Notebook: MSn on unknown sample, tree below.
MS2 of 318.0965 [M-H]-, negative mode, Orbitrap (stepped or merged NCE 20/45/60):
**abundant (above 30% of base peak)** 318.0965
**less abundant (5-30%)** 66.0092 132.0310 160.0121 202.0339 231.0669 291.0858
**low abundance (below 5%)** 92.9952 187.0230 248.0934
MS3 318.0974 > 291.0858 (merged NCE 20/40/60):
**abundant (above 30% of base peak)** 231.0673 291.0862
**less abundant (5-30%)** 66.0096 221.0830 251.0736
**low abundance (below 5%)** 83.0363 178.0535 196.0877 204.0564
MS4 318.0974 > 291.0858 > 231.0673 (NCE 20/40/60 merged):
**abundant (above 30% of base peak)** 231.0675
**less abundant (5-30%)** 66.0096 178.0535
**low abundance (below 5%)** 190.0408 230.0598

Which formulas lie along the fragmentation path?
C15H11F3N5- -(CHN)-> C14H10F3N4- -(F3H3)-> C14H7N4-
{"formula": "C15H12F3N5", "smiles": "FC(F)(F)c1cc(NCC2Cc3ccccc32)n2ncnc2n1"}
